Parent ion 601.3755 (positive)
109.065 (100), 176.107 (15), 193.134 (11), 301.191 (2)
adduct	[2M+H]+
formula	C18H24N2O2
fragments	193.134 C11H17N2O+, 176.107 C11H14NO+, 109.065 C7H9O+
smiles	CCc1ccc(CNCc2cccc(NC(=O)C(C)C)c2)o1
instrument	Bruker timsTOF Pro 2
collision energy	40 eV
ccs	237.6
